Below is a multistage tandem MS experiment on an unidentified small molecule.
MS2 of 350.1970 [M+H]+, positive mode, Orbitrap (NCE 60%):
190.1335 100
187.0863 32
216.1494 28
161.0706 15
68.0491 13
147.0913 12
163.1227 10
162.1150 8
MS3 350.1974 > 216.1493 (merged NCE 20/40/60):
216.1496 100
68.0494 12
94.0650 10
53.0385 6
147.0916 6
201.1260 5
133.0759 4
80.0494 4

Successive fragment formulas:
C20H24N5O+ -(C7H6N2O)-> C13H18N3+
Neutral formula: C20H23N5O. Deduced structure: C1CC1c1nc(CC)cc(N2CCN(c3nc4ccccc4o3)CC2)n1.
